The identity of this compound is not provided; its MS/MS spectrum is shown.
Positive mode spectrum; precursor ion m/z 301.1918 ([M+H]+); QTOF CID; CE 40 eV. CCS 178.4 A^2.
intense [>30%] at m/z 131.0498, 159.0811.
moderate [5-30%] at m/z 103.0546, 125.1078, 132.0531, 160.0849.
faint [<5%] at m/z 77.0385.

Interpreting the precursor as [M+H]+ gives M = 301.1918 - 1.0073, i.e. 300.1845 Da.
At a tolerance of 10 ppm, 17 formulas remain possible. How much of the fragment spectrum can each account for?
C9H26FN6O2P +2.1 ppm, 83%
C18H24N2O2 +2.5 ppm, 91%
C8H22F2N8O2 +3.8 ppm, 28%
Selected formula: C18H24N2O2 (error +2.5 ppm, RDBE 8).
Major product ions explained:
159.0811 C11H11O+, loss of C7H14N2O
131.0498 C9H7O+, loss of C9H18N2O
125.1078 C7H13N2+, loss of C11H12O2
103.0546 C8H7+, loss of C10H18N2O2
Conclusion: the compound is C(N)(=O)C1CCCC(NC(=O)c2ccc(C3CCC3)cc2)C1, formula C18H24N2O2.
